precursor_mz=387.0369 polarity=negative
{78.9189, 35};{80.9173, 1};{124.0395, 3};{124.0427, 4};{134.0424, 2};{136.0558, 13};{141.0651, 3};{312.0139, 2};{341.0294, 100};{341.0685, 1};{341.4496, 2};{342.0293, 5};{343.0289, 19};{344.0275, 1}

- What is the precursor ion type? [M+HCOO]-
- Formula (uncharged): C14H16BrFN2O2
- Name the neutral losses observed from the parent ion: CH2O2 (formic acid from the adduct) to 341.0294
- Marker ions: 78.9189 = bromide
- Structure, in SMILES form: CN1CC(C(=O)NCCc2ccc(F)c(Br)c2)CC1=O
- Library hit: N-[2-(3-bromo-4-fluorophenyl)ethyl]-1-methyl-5-oxopyrrolidine-3-carboxamide
- Instrument: Bruker timsTOF Pro 2
- CE: 20/40/60 eV combined
- Collision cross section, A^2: 181.8
